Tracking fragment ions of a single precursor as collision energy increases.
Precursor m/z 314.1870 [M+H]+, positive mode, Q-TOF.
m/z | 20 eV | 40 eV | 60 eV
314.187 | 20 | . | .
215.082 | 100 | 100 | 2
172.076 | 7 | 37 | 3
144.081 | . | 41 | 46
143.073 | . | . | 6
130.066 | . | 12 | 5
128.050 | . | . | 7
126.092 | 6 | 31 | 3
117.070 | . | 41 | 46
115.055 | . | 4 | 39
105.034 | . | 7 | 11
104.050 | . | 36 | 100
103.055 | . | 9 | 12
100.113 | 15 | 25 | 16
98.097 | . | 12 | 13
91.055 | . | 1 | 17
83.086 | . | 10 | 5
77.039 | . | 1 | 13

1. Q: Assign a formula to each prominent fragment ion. 215.082 C12H11N2O2+, 172.076 C11H10NO+, 144.081 C10H10N+, 130.066 C9H8N+, 126.092 C7H12NO+, 100.113 C6H14N+, 98.097 C6H12N+, 83.086 C6H11+
2. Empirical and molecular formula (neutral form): C18H23N3O2
3. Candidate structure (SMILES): O=C(NCCc1coc(-c2ccccc2)n1)N1CCCCCC1
